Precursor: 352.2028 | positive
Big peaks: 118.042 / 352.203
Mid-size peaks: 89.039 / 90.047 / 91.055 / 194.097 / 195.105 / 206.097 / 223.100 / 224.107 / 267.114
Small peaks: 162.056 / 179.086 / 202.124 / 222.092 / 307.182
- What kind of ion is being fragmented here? [M+H]+
- Possible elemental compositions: C18H26FN3O3 (-0.8 ppm), C12H27FN7O2P (+2.1 ppm), C21H25N3O2 (+2.4 ppm), C20H30ClNO2 (-2.8 ppm), C15H27F2N3O4 (-4.1 ppm); 31 CHNOPSFCl formulas within 10 ppm
- Give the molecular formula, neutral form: C21H25N3O2
- Enter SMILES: NC(=O)C(NC(=O)c1ccc(CN2CCCCC2)cc1)c1ccccc1
- MS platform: Bruker timsTOF Pro 2
- Energy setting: stepped 20/40/60 eV
- Collision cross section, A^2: 198.7
